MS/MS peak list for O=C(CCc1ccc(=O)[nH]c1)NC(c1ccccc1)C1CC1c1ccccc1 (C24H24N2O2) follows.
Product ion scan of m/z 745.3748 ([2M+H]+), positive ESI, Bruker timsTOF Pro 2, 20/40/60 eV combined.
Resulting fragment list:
**INTENSE (30-100%)** 373.191 [C24H25N2O2+]
**MODERATE (5-30%)** 91.055 [C7H7+], 129.071 [C10H9+]
**FAINT (0-5%)** 167.080 [C8H11N2O2+], 207.118 [C16H15+]
CCS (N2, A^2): 276.4
